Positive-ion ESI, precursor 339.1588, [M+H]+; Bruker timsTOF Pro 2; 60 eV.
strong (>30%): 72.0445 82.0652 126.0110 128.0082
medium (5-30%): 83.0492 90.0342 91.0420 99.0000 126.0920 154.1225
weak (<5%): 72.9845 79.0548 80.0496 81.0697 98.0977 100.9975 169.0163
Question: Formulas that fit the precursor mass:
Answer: C16H23ClN4O2 (+1.7 ppm), C22H18N4 (-4.8 ppm), C14H27FN2O2S2 (+5.1 ppm), C10H23F4N4O2P (+6.1 ppm), C19H21F3O2 (+6.4 ppm); 53 CHNOPSFCl formulas within 10 ppm
Question: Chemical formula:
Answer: C16H23ClN4O2
Question: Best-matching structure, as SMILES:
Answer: CN(C)C(=O)CC1CCN(C(=O)NCc2ccc(Cl)cn2)CC1
